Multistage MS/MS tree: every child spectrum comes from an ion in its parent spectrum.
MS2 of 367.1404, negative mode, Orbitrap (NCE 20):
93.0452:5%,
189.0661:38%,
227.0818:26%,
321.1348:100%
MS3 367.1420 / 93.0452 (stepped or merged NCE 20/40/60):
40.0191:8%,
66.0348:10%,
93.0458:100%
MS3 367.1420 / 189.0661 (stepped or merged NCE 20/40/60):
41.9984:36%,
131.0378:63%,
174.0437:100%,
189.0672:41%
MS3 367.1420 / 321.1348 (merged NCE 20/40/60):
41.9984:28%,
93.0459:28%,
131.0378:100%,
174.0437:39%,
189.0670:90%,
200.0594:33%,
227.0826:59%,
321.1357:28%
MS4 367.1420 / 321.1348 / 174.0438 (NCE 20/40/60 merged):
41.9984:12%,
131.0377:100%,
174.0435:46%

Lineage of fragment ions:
C19H19N4O4-, minus C14H14N2O4 gives C5H5N2-
C19H19N4O4-, minus C9H10N2O2 gives C10H9N2O2-
C19H19N4O4-, minus CH2O2 gives C18H17N4O2-, minus C9H11N2 gives C9H6N2O2-
Q: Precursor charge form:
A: [M+HCOO]-
Q: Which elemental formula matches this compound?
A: C18H18N4O2
Q: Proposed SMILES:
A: COc1ccc2cc(C(=O)NC3CN(c4ccccn4)C3)[nH]c2c1
